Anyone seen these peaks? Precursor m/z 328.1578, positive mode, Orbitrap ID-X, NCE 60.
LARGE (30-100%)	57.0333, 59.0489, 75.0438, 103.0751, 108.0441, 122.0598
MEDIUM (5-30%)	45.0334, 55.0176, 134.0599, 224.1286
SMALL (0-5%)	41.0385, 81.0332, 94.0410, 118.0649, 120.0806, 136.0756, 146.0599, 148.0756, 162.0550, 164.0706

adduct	[M]+
formula	C16H26NO4S+
fragments	122.0598 C7H8NO+; 108.0441 C6H6NO+; 103.0751 C5H11O2+; 75.0438 C3H7O2+; 59.0489 C3H7O+; 57.0333 C3H5O+; 55.0176 C3H3O+; 45.0334 C2H5O+
class	Benzenoids / Phenol ethers
smiles	c1cc(NC(=O)CC[S+](C)C)ccc1OCC(O)COCC
name	Suplatast
